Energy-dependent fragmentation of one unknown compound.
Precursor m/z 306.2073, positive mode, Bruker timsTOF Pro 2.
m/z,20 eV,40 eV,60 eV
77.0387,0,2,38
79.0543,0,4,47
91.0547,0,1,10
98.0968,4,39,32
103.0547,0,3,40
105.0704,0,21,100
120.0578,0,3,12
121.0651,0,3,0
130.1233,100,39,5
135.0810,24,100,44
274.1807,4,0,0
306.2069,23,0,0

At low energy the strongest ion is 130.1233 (C7H16NO+), but at high energy 105.0704 (C8H9+) outgrows it.
Q: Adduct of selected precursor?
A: [M+H]+
Q: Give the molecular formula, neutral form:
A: C18H27NO3
Q: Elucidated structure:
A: C1(COC)CCCCN1C(=O)CC(C)c1ccccc1OC
